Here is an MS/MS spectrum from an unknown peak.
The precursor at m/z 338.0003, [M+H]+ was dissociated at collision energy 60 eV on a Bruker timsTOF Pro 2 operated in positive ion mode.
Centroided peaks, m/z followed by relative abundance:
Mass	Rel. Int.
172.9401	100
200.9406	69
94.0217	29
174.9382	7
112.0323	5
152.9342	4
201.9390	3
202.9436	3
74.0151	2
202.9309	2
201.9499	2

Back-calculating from [M+H]+, 338.0003 - 1.0073 yields a neutral mass of 336.9930 Da.
Allowing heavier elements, C12H11BrF3NO2 fits at +1.5 ppm (RDBE 6).
Which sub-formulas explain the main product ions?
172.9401 C6H3BrF+, loss of C6H9F2NO2
94.0217 C6H3F+, loss of C6H9BrF2NO2
Likely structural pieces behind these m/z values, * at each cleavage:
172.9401 *c1cc(F)ccc1Br
94.0217 *c1ccc(F)cc1*
Structure: O=C(c1cc(F)ccc1Br)N1CCC(O)(C(F)F)C1 (C12H11BrF3NO2).
